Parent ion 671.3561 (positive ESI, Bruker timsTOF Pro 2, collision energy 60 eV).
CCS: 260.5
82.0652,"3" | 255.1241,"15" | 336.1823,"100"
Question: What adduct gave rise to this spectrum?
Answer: [2M+H]+
Question: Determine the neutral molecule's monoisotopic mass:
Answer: 335.1746
Question: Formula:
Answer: C19H21N5O
Question: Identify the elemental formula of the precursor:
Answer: C38H43N10O2+
Question: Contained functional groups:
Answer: amide; benzene ring
Question: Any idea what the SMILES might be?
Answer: Cn1cccc1C(=O)Nc1cccc(-c2nnc3n2CCCCC3)c1
